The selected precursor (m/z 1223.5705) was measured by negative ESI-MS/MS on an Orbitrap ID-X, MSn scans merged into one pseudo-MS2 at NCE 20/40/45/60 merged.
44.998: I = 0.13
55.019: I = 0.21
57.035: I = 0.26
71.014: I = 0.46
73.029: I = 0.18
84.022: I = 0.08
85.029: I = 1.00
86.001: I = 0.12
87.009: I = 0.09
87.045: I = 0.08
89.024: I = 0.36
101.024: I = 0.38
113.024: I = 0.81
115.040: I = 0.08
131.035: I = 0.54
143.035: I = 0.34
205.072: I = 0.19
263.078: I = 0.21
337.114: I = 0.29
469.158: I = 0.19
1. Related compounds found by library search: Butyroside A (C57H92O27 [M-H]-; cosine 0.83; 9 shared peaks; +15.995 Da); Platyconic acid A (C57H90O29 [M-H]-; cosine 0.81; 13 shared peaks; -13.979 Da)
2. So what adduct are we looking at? [M-H]-
3. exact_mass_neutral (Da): 1224.5775
4. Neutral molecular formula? C57H92O28
5. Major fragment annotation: 131.035 C5H7O4-; 113.024 C5H5O3-; 85.029 C4H5O2-
6. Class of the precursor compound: Lipids and lipid-like molecules > Prenol lipids > Terpene glycosides
7. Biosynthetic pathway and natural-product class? Terpenoids / Triterpenoids / Oleanane triterpenoids
8. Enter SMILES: CC1OC(OC2C(OC(=O)C34CCC(C)(C)CC3C3=CCC5C6(C)CC(O)C(OC7OC(CO)C(O)C(O)C7O)C(CO)(CO)C6CCC5(C)C3(C)CC4O)OCC(O)C2O)C(O)C(O)C1OC1OCC(O)C(OC2OCC(O)(CO)C2O)C1O
9. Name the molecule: Platycodin D
